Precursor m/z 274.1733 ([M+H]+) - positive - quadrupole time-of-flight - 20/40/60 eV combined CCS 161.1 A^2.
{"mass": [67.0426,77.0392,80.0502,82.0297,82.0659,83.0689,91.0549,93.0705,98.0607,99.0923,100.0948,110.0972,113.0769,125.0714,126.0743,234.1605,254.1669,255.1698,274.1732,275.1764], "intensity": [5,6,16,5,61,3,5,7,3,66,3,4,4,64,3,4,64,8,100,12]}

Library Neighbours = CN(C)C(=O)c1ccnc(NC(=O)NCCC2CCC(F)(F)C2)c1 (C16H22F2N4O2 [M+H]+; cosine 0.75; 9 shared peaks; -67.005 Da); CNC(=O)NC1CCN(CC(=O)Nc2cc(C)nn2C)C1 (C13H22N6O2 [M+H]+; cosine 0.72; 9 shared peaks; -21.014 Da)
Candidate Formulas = C15H25ClFN (+0.2 ppm), C8H19N9O2 (-0.5 ppm), C13H21F2N3O (+2.8 ppm), C16H20FN3 (+6.9 ppm), C6H18F3N9 (+8.4 ppm); 7 CHNOPSFCl formulas within 10 ppm
Formula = C13H21F2N3O
Precursor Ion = C13H22F2N3O+
Fragments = 254.1669 C13H21FN3O+; 125.0714 C6H9N2O+; 99.0923 C5H11N2+
Name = (1S,4S)-N-[2-(2,2-difluorocyclopentyl)ethyl]-2,5-diazabicyclo[2.2.1]heptane-2-carboxamide
Smiles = O=C(NCCC1CCCC1(F)F)N1CC2CC1CN2
